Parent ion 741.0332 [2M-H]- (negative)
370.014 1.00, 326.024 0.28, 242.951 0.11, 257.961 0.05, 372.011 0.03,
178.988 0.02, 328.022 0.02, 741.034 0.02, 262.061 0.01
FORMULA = C13H13ClF3NO4S
PRECURSOR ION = C26H25Cl2F6N2O8S2-
GROUPS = carboxylic acid, sulfonamide, benzene ring, piperidine, trifluoromethyl, aryl chloride
SMILES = O=C(O)C1CCN(S(=O)(=O)c2ccc(Cl)c(C(F)(F)F)c2)CC1
INSTRUMENT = Bruker timsTOF Pro 2
COLLISION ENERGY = 20/40/60 eV combined
CCS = 233.3
